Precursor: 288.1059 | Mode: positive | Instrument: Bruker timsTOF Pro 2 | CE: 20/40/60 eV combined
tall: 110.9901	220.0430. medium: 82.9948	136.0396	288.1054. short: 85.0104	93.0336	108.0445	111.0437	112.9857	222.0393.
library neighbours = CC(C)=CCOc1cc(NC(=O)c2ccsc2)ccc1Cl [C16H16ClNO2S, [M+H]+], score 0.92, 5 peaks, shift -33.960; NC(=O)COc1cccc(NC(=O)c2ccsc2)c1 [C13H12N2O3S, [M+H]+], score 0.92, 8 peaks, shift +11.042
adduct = [M+H]+
candidate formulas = C16H17NO2S (+2.2 ppm), C8H21N3O4S2 (+4.4 ppm), C10H19F2NO4S (-5.8 ppm), C12H17NO7 (-6.5 ppm); 31 CHNOPSFCl formulas within 10 ppm
formula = C16H17NO2S
precursor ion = C16H18NO2S+
smiles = O=C(Nc1cccc(OC2CCCC2)c1)c1ccsc1
